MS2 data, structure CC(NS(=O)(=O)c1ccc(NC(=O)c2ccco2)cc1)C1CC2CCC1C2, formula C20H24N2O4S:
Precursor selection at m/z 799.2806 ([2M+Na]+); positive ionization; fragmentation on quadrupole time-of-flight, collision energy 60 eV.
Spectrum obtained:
[81.0694, 20][C6H9+] [123.1153, 35] [123.1181, 31][C9H15+] [267.0433, 100][C11H11N2O4S+]
Collision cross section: 293.5
